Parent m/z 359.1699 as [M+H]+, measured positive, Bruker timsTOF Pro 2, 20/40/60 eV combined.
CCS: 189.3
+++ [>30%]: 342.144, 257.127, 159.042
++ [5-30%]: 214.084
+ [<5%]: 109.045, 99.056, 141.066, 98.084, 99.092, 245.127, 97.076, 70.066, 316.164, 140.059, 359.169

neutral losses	H3N (ammonia) to 342.144
formula	C16H21F3N4O2
smiles	NC(=O)NC(=O)CCN1CCN(Cc2cccc(C(F)(F)F)c2)CC1
